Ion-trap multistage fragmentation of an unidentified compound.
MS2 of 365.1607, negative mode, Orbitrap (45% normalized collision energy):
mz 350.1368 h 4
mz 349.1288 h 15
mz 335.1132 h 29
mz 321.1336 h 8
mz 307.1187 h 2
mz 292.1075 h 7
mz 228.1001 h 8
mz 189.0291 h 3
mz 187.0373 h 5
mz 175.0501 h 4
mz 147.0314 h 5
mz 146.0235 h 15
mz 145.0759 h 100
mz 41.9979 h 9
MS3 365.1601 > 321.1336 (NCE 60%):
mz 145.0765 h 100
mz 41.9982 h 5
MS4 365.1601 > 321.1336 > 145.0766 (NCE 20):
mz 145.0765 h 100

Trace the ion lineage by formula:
C20H21N4O3- -(C2H4O)-> C18H17N4O2-
{"adduct": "[M-H]-", "formula": "C20H22N4O3", "smiles": "COc1ccc(Cc2n[nH]c(Nc3cc(C)cc(C)c3)nc2=O)cc1OC"}
